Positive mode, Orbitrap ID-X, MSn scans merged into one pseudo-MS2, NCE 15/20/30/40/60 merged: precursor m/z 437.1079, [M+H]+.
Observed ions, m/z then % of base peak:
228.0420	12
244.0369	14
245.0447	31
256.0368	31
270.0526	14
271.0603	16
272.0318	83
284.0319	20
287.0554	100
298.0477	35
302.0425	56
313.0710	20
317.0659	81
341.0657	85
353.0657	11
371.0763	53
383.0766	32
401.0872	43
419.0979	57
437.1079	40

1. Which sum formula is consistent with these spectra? C20H20O11
2. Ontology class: 1-benzopyrans
3. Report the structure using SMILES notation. COc1c(O)ccc2c(=O)c3c(O)c(C4OC(CO)C(O)C(O)C4O)c(O)cc3oc12
4. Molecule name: Irisxanthone
